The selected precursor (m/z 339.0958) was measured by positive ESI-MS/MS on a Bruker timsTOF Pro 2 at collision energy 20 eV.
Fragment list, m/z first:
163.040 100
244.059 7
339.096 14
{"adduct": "[M+H]+", "formula": "C16H13F3N2O3", "precursor_ion": "C16H14F3N2O3+", "fragments": "244.059 C11H9F3NO2+; 163.040 C9H7O3+", "smiles": "O=C(c1cccc2c1OCCO2)N(CC(F)(F)F)c1ccccn1"}
